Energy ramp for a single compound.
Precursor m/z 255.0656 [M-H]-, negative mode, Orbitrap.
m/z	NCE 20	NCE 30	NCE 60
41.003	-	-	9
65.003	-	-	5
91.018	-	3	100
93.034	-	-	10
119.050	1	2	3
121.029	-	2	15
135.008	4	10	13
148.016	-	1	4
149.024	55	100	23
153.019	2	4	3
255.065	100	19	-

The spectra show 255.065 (C15H11O4-) as the strongest signal at low energy, with 91.018 (C6H3O-) taking its place at high energy.
FRAGMENTS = 149.024 C8H5O3-; 135.008 C7H3O3-; 121.029 C7H5O2-; 91.018 C6H3O-
FORMULA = C15H12O4
CLASS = Phenylpropanoids and polyketides > Isoflavonoids > Isoflavans
NP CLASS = Shikimates and Phenylpropanoids; Isoflavonoids
SMILES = O=C1c2ccc(O)cc2OCC1c1ccc(O)cc1
NAME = dihydrodaidzein
